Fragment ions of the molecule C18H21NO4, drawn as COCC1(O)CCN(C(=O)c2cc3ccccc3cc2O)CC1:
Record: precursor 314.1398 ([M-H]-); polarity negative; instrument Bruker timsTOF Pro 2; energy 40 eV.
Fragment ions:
big peaks (>30%) | 143.051, 186.057
mid-size peaks (5-30%) | 168.045, 187.041, 314.139
small peaks (<5%) | 141.033, 171.045, 214.087, 246.093, 264.104
Ion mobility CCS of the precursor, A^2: 176.1
